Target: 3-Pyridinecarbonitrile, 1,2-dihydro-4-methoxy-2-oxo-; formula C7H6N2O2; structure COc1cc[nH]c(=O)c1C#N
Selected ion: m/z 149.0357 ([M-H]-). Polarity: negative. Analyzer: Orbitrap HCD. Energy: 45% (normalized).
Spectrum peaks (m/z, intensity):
> 30 % at m/z 89.0139 106.0166 134.0114.
5–30 % at m/z 41.9981 63.0108 90.0218 149.0352.
